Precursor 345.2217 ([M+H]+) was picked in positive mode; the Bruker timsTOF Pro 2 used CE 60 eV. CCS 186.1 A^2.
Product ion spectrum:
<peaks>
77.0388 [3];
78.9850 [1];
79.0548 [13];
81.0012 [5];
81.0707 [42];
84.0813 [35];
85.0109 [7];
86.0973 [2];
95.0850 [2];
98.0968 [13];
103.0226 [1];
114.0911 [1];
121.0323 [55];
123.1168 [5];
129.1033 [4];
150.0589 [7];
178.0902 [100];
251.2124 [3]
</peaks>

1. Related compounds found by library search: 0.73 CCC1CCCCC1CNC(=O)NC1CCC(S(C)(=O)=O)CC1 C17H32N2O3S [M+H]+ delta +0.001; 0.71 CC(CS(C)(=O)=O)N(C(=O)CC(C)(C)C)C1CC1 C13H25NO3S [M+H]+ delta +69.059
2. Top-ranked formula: C17H32N2O3S
3. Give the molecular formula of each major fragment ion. 178.0902 C7H16NO2S+, 121.0323 C4H9O2S+, 98.0968 C6H12N+, 84.0813 C5H10N+, 81.0707 C6H9+
4. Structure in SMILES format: CCN(CC(=O)NC(C)C1CC2CCC1C2)C(C)CS(C)(=O)=O
